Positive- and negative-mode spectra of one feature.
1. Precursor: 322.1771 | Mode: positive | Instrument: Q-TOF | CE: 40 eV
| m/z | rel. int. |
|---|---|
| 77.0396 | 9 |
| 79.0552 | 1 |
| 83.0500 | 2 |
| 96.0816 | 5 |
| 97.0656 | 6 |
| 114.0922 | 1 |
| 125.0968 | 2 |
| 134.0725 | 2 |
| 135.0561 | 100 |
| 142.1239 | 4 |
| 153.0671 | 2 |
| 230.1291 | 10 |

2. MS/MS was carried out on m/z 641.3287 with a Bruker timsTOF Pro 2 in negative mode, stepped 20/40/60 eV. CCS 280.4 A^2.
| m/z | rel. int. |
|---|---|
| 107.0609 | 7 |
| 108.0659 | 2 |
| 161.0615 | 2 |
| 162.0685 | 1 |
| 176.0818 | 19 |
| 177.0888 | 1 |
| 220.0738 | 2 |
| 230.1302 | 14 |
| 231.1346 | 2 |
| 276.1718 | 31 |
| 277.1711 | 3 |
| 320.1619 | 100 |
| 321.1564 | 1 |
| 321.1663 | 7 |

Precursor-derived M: 321.1698 from 322.1771 as [M+H]+; 321.1680 from 641.3287 as [2M-H]-.
{"formula": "C16H23N3O4", "fragments": "from the [2M-H]- precursor, 320.1619 C16H22N3O4-, 276.1718 C15H22N3O2-, 230.1302 C13H16N3O-, 176.0818 C9H10N3O-, 107.0609 C6H7N2-", "smiles": "CCOC1CC(NC(=O)c2cc(C3CC3)[nH]n2)(C(=O)O)C1(C)C"}
